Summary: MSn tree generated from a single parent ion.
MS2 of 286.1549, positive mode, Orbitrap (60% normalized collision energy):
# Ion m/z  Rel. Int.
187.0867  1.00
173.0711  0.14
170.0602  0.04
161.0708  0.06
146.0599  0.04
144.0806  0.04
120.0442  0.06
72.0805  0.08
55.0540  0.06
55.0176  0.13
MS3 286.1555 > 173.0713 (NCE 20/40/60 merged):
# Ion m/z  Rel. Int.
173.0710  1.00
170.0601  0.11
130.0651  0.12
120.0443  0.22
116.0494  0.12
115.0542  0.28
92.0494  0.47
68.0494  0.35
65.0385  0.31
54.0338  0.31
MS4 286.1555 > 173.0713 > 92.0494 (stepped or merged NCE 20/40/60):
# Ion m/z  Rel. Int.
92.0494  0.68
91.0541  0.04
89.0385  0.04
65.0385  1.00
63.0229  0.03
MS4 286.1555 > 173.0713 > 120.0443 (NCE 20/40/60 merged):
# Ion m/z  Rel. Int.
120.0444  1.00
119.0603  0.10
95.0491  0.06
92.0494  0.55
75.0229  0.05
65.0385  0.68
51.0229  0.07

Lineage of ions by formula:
C16H20N3O2+ -(C6H11NO)-> C10H9N2O+ -(C4H3NO)-> C6H6N+
C16H20N3O2+ -(C6H11NO)-> C10H9N2O+ -(C3H3N)-> C7H6NO+
1. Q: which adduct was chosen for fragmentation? [M+H]+
2. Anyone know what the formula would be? C16H19N3O2
3. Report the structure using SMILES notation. c1(=O)[nH]c(CCCC(=O)NC2CC2C)nc2ccccc12
